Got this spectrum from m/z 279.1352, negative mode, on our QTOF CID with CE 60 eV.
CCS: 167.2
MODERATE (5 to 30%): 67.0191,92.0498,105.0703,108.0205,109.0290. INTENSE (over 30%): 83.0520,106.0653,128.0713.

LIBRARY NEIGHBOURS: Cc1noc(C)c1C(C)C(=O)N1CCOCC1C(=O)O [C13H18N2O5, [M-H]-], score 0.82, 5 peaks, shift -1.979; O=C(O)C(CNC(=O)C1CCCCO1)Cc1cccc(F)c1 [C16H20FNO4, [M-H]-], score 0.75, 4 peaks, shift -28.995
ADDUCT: [M-H]-
FORMULA: C14H20N2O4
PRECURSOR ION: C14H19N2O4-
FRAGMENTS: 128.0713 C6H10NO2-; 109.0290 C6H5O2-; 106.0653 C7H8N-
SMILES: OC(=O)C(C)(NC(=O)C(C)c1c(C)noc1C)C1CC1
